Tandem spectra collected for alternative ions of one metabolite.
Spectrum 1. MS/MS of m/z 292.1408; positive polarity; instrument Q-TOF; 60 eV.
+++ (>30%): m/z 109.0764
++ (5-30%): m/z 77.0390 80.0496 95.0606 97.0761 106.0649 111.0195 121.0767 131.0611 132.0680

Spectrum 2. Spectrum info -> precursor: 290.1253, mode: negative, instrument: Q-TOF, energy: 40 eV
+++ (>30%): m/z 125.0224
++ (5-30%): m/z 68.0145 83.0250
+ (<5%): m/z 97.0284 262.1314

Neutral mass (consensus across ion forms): 291.1335 from 292.1408 as [M+H]+, 291.1326 from 290.1253 as [M-H]-
- Which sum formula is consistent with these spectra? C13H17N5O3
- Key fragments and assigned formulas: from the [M+H]+ precursor, 132.0680 C8H8N2+, 131.0611 C8H7N2+, 109.0764 C6H9N2+, 97.0761 C5H9N2+, 95.0606 C5H7N2+
- Annotated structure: C1COC(c2cnn(C)c2C)C1NC(=O)Nc1ccon1
